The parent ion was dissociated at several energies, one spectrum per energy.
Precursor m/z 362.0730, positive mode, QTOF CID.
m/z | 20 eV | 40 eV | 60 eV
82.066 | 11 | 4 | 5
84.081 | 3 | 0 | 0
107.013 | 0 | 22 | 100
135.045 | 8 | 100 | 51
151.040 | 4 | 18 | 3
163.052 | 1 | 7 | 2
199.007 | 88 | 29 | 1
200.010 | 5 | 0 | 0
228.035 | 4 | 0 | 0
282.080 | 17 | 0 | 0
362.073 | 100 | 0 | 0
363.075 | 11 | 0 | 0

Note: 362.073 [C14H20NO6S2+] is the top peak at low CE, replaced by 107.013 [C6H3O2+] once the energy is high.
- In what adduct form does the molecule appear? [M+H]+
- Assign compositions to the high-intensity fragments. 282.080 C13H16NO4S+; 199.007 C8H7O4S+; 135.045 C8H7O2+; 107.013 C6H3O2+; 82.066 C5H8N+
- Molecular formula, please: C14H19NO6S2
- Structure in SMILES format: C1COc2ccc(S(=O)(=O)N3CCC(S(C)(=O)=O)CC3)cc2O1
